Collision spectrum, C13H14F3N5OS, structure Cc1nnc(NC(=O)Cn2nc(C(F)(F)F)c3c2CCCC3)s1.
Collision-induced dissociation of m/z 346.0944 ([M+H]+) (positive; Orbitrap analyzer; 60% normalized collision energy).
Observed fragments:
mz <- c(69.0447, 75.0011, 79.0542, 99.0012, 106.0651, 109.0448, 116.0277, 128.0278, 132.0682, 133.0760, 136.0557, 156.0619, 161.0321, 163.0666, 168.0494, 181.0772, 183.0729, 201.0834, 203.0790, 211.0679)
intensity <- c(0.08, 0.28, 0.07, 0.16, 0.06, 0.07, 0.91, 0.10, 0.17, 0.14, 0.13, 0.25, 0.05, 0.18, 0.07, 0.05, 1.00, 0.10, 0.69, 0.05)
ann <- c(NA, NA, NA, "C3H3N2S+", "C7H8N+", NA, "C3H6N3S+", "C4H6N3S+", NA, "C8H9N2+", NA, "C8H8F2N+", "C6H4F3N2+", "C9H8FN2+", NA, NA, "C9H9F2N2+", NA, "C9H10F3N2+", "C10H9F2N2O+")
